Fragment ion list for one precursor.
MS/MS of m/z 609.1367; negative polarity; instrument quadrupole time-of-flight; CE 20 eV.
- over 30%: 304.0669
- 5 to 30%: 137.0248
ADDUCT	[2M-H]-
FORMULA	C15H15NO4S
SMILES	Cc1ccc(C(=O)NCCOc2ccc(C(=O)O)cc2)s1
